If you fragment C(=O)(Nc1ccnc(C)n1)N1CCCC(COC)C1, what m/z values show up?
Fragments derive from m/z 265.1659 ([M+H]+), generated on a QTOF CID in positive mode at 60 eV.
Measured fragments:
136.0515 100 C6H6N3O+
95.0246 34
96.0815 27 C6H10N+
79.0545 17 C6H7+
77.0389 14 C6H5+
81.0578 14 C5H7N+
80.0499 13 C5H6N+
93.0452 9 C5H5N2+
Ion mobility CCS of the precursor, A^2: 161.4
